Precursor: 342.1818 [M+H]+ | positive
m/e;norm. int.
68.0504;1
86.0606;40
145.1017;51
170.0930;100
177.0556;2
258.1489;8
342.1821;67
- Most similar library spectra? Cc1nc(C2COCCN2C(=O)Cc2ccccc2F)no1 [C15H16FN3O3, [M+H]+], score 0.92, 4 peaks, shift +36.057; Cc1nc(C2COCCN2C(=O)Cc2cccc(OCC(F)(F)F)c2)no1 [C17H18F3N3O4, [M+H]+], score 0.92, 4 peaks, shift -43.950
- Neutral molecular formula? C19H23N3O3
- Annotated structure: Cc1noc(C2CC(O)CN2C(=O)Cc2ccc3c(c2)CCCC3)n1
- Which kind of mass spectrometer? Bruker timsTOF Pro 2
- Which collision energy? 20 eV
- Collision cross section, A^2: 184.0
